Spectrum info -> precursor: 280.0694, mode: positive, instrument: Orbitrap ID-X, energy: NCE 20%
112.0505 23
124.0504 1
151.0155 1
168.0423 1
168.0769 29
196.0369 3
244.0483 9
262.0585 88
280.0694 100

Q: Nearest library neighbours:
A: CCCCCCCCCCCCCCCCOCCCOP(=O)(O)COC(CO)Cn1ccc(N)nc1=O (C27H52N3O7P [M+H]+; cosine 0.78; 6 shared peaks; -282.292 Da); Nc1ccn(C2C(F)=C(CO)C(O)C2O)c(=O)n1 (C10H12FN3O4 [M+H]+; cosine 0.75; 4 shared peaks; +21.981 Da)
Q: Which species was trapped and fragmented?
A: [M+H]+
Q: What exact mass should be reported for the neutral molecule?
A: 279.0620
Q: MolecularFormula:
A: C8H14N3O6P
Q: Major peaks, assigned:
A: 262.0585 C8H13N3O5P+; 244.0483 C8H11N3O4P+; 168.0769 C7H10N3O2+; 112.0505 C4H6N3O+
Q: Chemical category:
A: Diazines / Pyrimidines and pyrimidine derivatives
Q: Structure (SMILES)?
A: Nc1ccn(CC(CO)OCP(=O)(O)O)c(=O)n1
Q: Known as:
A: Cidofovir
